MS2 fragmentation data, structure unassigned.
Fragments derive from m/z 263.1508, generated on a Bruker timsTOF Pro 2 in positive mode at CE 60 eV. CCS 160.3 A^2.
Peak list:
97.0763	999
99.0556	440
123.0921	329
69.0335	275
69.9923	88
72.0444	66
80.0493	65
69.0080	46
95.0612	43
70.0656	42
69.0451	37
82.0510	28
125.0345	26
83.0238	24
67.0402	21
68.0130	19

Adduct [M+H]+ -> M = 263.1508 - 1.0073 = 262.1435 Da
Exam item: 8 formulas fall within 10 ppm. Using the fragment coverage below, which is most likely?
C13H18N4O2 +2.1 ppm, 100%
C10H19FN4O3 -2.3 ppm, 99%
C11H23N2O3P -4.2 ppm, 99%
C12H23ClN2O2 -4.9 ppm, 75%
C8H19ClN8 +5.4 ppm, 95%
Formula C13H18N4O2 matches the most product ion signal (+2.1 ppm, 7 rings plus double bonds).
Fragments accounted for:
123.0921 C7H11N2+, loss of C6H8N2O2
99.0556 C4H7N2O+, loss of C9H12N2O
97.0763 C5H9N2+, loss of C8H10N2O2
95.0612 C5H7N2+, loss of C8H12N2O2
80.0493 C5H6N+, loss of C8H13N3O2
70.0656 C4H8N+, loss of C9H11N3O2
69.0335 C4H5O+, loss of C9H14N4O
Substructures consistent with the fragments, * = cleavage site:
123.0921 *C(C)n1nc(C)cc1C
99.0556 *Nc1cc(C)on1
97.0763 *n1nc(C)cc1C
95.0612 *n1nc(C)cc1C
The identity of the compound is Cc1cc(C)n(C(C)CC(=O)Nc2cc(C)on2)n1, formula C13H18N4O2.
